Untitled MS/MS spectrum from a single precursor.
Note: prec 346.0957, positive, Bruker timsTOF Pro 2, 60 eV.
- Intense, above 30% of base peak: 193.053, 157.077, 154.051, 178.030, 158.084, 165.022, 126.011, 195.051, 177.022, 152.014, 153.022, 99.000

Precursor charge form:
[M+H]+
MONOISOTOPIC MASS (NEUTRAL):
345.0880
Assigned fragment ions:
193.053 C10H10ClN2+, 177.022 C9H6ClN2+, 165.022 C8H6ClN2+, 158.084 C10H10N2+, 154.051 C7H8NO3+
Give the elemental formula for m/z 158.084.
C10H10N2+
Determine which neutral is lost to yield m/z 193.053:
C7H7NO3
What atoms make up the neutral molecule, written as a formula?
C17H16ClN3O3
Rings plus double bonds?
11
2D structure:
CC(OC(=O)c1ccn(C)c(=O)c1)c1nc2cc(Cl)ccc2n1C
Title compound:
1-(5-chloro-1-methyl-1H-1,3-benzodiazol-2-yl)ethyl 1-methyl-2-oxo-1,2-dihydropyridine-4-carboxylate
